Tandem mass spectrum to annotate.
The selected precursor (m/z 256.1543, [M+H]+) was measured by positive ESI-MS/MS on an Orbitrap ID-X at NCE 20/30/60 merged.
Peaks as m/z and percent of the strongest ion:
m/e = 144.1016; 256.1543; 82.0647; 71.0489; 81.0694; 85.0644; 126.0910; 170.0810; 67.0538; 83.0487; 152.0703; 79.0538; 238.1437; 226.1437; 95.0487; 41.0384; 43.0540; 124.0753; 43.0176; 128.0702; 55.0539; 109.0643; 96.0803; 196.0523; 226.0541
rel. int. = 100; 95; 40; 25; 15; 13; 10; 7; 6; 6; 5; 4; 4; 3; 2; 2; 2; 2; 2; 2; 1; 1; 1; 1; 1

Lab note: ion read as [M+H]+, so M = 256.1543 - 1.0073 = 255.1470 Da.
5 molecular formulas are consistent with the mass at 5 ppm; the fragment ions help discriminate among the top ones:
C13H21NO4 -0.1 ppm, 99%
C11H23F2NOS +0.7 ppm, 23%
C8H22ClN5O2 +3.2 ppm, 1%
C7H22N5O3P +3.9 ppm, 60%
C10H22FNO5 -4.6 ppm, 1%
Taking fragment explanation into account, C13H21NO4 ranks highest (-0.1 ppm; RDBE 4).
My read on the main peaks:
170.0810 C8H12NO3+, loss of C5H10O
144.1016 C7H14NO2+, loss of C6H8O2
126.0910 C7H12NO+, loss of C6H10O3
85.0644 C5H9O+, loss of C8H13NO3
82.0647 C5H8N+, loss of C8H14O4
81.0694 C6H9+, loss of C7H13NO4
71.0489 C4H7O+, loss of C9H15NO3
Cleaved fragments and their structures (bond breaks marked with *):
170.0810 *C(=O)N1CCC(CC(=O)O)CC1
144.1016 *N1CCC(CC(=O)O)CC1
85.0644 *CC1CCCO1
82.0647 *C1CCN(*)CC1
Assigned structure O=C(O)CC1CCN(C(=O)CC2CCCO2)CC1; molecular formula C13H21NO4.
Stereo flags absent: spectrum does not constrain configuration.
